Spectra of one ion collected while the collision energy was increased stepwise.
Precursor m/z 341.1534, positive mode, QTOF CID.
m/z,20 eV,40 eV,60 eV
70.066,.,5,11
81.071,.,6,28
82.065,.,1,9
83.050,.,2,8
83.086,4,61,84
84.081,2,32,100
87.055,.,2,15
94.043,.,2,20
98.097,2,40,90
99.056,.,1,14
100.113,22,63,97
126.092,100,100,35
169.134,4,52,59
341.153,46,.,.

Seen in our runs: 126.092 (C7H12NO+) tops the low-energy scan, 84.081 (C5H10N+) tops the high-energy scan.
What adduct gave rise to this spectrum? [M+H]+
Assign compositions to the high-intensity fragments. 169.134 C9H17N2O+, 126.092 C7H12NO+, 100.113 C6H14N+, 99.056 C4H7N2O+, 98.097 C6H12N+, 94.043 C6H6O+, 87.055 C3H7N2O+, 84.081 C5H10N+
Anyone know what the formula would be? C16H24N2O4S
Proposed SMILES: CC1CCCN(C(=O)NCCOc2ccc(S(C)(=O)=O)cc2)C1
